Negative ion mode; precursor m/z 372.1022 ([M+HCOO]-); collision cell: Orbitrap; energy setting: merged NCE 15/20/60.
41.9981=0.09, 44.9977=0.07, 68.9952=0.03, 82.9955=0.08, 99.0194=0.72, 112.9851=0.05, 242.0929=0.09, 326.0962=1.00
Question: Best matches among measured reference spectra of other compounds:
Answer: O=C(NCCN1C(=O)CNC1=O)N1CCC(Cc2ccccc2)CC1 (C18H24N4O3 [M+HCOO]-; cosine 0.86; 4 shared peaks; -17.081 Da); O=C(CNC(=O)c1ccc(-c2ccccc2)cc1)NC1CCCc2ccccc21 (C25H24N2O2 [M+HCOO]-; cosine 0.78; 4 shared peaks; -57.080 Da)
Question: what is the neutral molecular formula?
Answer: C17H17N3O2S
Question: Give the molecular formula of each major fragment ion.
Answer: 326.0962 C17H16N3O2S-, 242.0929 C13H12N3O2-, 99.0194 C3H3N2O2-
Question: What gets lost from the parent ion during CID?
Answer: CH2O2 (formic acid from the adduct) to 326.0962
Question: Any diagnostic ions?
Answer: 41.9981 = cyanate
Question: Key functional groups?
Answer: amide; benzene ring; indole; thiophene
Question: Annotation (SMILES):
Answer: O=C(CNC(=O)c1cccs1)NCCc1c[nH]c2ccccc12
